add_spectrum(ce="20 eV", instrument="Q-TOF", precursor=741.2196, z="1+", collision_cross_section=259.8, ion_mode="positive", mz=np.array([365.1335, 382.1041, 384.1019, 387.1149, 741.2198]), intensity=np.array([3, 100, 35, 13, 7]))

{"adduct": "[2M+Na]+", "neutral_mass": "359.1149", "formula": "C17H18ClN5O2"}
